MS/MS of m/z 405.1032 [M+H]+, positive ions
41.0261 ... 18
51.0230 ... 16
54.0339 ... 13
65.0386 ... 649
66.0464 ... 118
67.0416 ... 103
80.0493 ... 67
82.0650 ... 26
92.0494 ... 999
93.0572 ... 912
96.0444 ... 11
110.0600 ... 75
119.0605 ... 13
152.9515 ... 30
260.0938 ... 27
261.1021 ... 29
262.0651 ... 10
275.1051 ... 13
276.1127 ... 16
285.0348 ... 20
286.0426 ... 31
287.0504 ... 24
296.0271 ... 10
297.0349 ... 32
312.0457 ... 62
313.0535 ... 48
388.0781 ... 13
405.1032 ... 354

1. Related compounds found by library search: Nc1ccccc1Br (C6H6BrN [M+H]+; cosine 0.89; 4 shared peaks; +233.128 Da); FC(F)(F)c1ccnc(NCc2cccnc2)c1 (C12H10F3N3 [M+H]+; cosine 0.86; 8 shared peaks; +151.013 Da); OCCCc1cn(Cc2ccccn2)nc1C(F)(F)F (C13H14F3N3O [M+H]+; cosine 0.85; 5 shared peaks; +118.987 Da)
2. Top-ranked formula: C21H14ClFN6
3. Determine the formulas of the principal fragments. 312.0457 C15H8ClFN5+, 297.0349 C15H7ClFN4+, 92.0494 C6H6N+, 80.0493 C5H6N+
4. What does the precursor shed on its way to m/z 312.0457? C6H7N
5. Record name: Tpl2 Kinase Inhibitor
6. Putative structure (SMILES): N#Cc1cnc2cnc(NCc3cccnc3)cc2c1Nc1ccc(F)c(Cl)c1
7. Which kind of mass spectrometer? Orbitrap ID-X, MSn scans merged into one pseudo-MS2
8. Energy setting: stepped or merged NCE 20/40/45/60
